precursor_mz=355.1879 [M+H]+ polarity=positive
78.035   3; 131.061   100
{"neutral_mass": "354.1804", "formula": "C18H22N6O2", "precursor_ion": "C18H23N6O2+", "fragments": "131.061 C8H7N2+, 78.035 C5H4N+", "smiles": "Cn1ccnc(NCC2CN(Cc3cnc4ccccn34)CCO2)c1=O", "name": "3-({[4-({imidazo[1,2-a]pyridin-3-yl}methyl)morpholin-2-yl]methyl}amino)-1-methyl-1,2-dihydropyrazin-2-one", "instrument": "Bruker timsTOF Pro 2", "collision_energy": "20/40/60 eV combined", "ccs": "262.7"}
